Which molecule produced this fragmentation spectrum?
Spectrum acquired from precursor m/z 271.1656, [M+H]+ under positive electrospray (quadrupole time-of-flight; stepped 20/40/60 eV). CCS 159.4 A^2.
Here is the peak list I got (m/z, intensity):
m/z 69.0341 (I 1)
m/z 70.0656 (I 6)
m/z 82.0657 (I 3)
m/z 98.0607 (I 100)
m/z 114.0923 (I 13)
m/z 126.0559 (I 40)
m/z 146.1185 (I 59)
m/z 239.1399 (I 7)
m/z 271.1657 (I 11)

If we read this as [M+H]+, the neutral should be 271.1656 - 1.0073 = 270.1583 Da.
Formula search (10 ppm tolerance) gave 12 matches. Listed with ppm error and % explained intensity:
C13H22N2O4 +1.4 ppm, 100%
C8H23ClN6O2 +4.5 ppm, 29%
C7H23N6O3P +5.2 ppm, 37%
C11H19FN6O -7.8 ppm, 54%
Since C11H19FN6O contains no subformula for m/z 146.1185, and C13H22N2O4 yields C7H16NO2+, the latter is preferred.
Taking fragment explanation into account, C13H22N2O4 ranks highest (+1.4 ppm; RDBE 4).
Annotated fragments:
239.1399 C12H19N2O3+, loss of methanol (CH4O)
146.1185 C7H16NO2+, loss of C6H7NO2
126.0559 C6H8NO2+, loss of C7H15NO2
114.0923 C6H12NO+, loss of C7H11NO3
98.0607 C5H8NO+, loss of C8H15NO3
82.0657 C5H8N+, loss of C8H15NO4
70.0656 C4H8N+, loss of C9H15NO4; pyrrolinium (proline/pyrrolidine immonium)
It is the C13H22N2O4 compound drawn as COCC1CC(OC)CN1C(=O)CN1CCCC1=O.
